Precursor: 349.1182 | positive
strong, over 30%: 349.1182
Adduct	[M+H]+
Candidate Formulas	C20H16N2O4 (-0.2 ppm), C12H18ClFN6O3 (-1.1 ppm), C16H23F2O2PS (-4.4 ppm); 51 CHNOPSFCl formulas within 5 ppm
Formula	C20H16N2O4
Instrument	Orbitrap ID-X
Collision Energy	NCE 20%
